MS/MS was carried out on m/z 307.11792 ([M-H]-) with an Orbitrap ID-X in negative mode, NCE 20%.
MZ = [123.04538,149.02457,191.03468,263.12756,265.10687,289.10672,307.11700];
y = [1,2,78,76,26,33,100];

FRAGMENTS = 289.10672 C16H17O5-; 265.10687 C14H17O5-; 263.12756 C15H19O4-
FORMULA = C16H20O6
CLASS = Phenylpropanoids and polyketides / Macrolides and analogues
NP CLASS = Polyketides > Macrolides > Zearalenones
SMILES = CC1CCCC(O)CC(=O)c2c(O)cc(O)cc2CC(=O)O1
MAIN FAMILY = Pleosporaceae
